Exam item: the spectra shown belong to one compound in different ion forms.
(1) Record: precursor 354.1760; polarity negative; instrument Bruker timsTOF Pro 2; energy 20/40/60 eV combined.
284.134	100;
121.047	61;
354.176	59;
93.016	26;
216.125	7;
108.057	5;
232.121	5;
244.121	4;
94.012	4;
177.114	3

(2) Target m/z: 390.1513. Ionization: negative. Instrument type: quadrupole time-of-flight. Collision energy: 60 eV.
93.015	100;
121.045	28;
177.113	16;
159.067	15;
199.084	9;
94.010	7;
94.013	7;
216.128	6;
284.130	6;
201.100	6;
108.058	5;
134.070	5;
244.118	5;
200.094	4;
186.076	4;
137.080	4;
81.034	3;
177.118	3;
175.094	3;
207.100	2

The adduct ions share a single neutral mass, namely 355.1833 from 354.1760 as [M-H]-, 355.1819 from 390.1513 as [M+Cl]-.
Chemical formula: C16H23F2N5O2
Major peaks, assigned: from the [M+Cl]- precursor, 244.118 C12H16F2NO2-, 177.113 C9H13N4-, 159.067 C8H7N4-, 134.070 C7H8N3-, 93.015 C3H3F2O-
Give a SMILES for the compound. Cc1nnc(C2CN(C)CC23CN(C(=O)C(F)(F)C2(O)CCC2)C3)[nH]1
